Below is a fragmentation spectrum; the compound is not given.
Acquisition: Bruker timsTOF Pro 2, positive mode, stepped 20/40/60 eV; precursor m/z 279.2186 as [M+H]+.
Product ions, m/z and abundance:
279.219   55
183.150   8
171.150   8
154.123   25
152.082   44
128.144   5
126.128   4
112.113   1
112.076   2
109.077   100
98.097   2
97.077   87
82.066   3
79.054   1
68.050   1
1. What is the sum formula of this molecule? C15H26N4O
2. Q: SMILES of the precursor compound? Cc1n[nH]c(C)c1CNC(=O)N1CCC(C)CC(C)C1
3. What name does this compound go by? N-[(3,5-dimethyl-1H-pyrazol-4-yl)methyl]-3,5-dimethylazepane-1-carboxamide
